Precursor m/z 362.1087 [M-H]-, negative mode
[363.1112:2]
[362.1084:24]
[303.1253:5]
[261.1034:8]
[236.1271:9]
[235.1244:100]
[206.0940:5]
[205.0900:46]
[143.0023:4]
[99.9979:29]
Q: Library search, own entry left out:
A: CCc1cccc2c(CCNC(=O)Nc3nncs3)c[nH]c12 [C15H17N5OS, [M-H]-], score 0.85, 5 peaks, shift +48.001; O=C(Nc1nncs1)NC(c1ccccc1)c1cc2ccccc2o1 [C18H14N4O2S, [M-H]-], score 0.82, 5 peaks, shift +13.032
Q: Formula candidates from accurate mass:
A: C14H21NO10 (-1.6 ppm), C19H17N5OS (+1.6 ppm), C15H20ClF6N (-7.9 ppm), C12H24Cl2FN3O4 (+8.8 ppm), C11H18FN7O4S (+9.6 ppm); 95 CHNOPSFCl formulas within 10 ppm
Q: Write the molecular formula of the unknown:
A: C19H17N5OS
Q: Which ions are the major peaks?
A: 235.1244 C16H15N2-, 205.0900 C15H11N-, 99.9979 C2H2N3S-
Q: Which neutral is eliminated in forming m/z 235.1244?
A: C3HN3OS
Q: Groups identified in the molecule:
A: urea, benzene ring, indole
Q: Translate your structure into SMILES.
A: O=C(NCC(c1ccccc1)c1c[nH]c2ccccc12)Nc1nncs1
Q: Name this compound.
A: 1-[2-(1H-indol-3-yl)-2-phenylethyl]-3-(1,3,4-thiadiazol-2-yl)urea
Q: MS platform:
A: Bruker timsTOF Pro 2
Q: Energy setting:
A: 20/40/60 eV combined
Q: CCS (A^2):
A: 193.2
